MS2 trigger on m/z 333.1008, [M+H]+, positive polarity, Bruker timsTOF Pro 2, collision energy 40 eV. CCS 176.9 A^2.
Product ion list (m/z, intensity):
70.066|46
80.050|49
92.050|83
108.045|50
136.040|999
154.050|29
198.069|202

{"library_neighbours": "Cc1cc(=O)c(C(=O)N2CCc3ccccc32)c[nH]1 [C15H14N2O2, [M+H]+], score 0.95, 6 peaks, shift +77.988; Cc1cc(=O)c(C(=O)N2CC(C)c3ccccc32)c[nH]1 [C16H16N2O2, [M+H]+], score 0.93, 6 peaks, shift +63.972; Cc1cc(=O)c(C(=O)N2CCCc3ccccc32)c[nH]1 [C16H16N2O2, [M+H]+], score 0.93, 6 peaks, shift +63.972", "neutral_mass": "332.0928", "formula": "C17H17ClN2O3", "smiles": "Cc1cc(=O)c(C(=O)N2CCC(Oc3cccc(Cl)c3)C2)c[nH]1"}
